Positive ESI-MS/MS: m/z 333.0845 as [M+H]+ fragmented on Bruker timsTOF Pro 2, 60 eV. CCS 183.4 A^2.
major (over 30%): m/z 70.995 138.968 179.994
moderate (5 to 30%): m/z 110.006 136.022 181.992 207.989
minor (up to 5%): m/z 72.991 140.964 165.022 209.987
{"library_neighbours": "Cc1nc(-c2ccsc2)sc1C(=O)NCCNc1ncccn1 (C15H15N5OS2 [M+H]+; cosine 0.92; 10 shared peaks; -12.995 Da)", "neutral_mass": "332.0766", "candidate_formulas": "C15H16N4OS2 (+2.0 ppm), C14H12F4N2O3 (-3.6 ppm), C17H14F2N2OS (-6.8 ppm); 92 CHNOPSFCl formulas within 10 ppm", "formula": "C15H16N4OS2", "rdbe": "10", "smiles": "Cc1nc(-c2ccsc2)sc1C(=O)NC(C)Cn1ccnc1"}
